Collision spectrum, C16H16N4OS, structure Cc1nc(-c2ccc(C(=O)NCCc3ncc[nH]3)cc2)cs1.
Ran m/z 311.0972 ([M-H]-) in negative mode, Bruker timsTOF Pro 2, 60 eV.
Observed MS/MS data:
	81.0451 / 61 C4H5N2-
	93.0458 / 54 C5H5N2-
	119.0517 / 5 C8H7O-
	132.0042 / 72
	133.0107 / 50
	145.0105 / 5 C9H5S-
	146.0158 / 12
	146.0214 / 12
	158.0068 / 100 C9H4NS-
	158.0822 / 3
	160.0232 / 8 C9H6NS-
	161.0021 / 7
	161.0061 / 10
	174.0385 / 6 C10H8NS-
	176.0161 / 25
	176.0314 / 12
	183.0149 / 3 C11H5NS-
	184.0203 / 16
	188.0183 / 60 C10H6NOS-
	270.0662 / 13
Ion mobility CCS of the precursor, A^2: 183.6
